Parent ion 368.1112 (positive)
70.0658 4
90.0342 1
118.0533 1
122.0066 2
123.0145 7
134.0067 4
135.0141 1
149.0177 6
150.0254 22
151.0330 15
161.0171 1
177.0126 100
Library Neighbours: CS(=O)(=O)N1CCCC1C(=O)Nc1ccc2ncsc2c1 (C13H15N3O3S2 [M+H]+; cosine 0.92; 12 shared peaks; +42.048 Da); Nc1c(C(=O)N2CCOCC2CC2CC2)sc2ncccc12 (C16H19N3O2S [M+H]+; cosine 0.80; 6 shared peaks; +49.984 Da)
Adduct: [M+H]+
Candidate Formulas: C10H19Cl2N9O2 (+0.1 ppm), C11H24F2NO6PS (+2.5 ppm), C8H23ClFN7O2S2 (+3.3 ppm), C16H21N3O3S2 (+4.1 ppm), C10H18FN7O5S (-9.5 ppm); 111 CHNOPSFCl formulas within 10 ppm
Formula: C16H21N3O3S2
Fragments: 177.0126 C8H5N2OS+, 151.0330 C7H7N2S+, 150.0254 C7H6N2S+, 149.0177 C7H5N2S+, 134.0067 C7H4NS+
Groups: amide; sulfonamide; benzene ring; pyrrolidine; thiazole
Smiles: CCCCS(=O)(=O)N1CCCC1C(=O)Nc1ccc2ncsc2c1
Instrument: Bruker timsTOF Pro 2
Collision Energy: 60 eV
Ccs: 193.4
